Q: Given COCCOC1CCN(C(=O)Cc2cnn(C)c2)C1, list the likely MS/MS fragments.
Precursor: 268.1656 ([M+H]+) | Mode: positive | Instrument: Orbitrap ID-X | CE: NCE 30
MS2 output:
intense [> 30 %]: 70.0647 146.1172 95.0600
moderate [5–30 %]: 268.1657 123.0549
faint [≤ 5 %]: 192.1128
